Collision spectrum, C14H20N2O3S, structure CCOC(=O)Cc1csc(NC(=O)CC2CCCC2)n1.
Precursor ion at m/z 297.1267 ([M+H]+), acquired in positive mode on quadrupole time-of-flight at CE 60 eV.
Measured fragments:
69.0448	0.05
70.9950	0.16
83.0855	0.04 "C6H11+"
86.0059	0.10 "C3H4NS+"
113.0171	1.00 "C4H5N2S+"
115.0127	0.05
Collision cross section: 175.2
